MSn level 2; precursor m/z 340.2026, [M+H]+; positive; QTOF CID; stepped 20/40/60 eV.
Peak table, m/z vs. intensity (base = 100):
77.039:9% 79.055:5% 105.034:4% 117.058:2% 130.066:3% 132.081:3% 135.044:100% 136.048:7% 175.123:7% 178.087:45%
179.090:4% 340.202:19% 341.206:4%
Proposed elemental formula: C20H25N3O2. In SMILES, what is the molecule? N(C)(Cc1cccc2c1OCO2)CC1CCN(C)C1c1cccnc1.
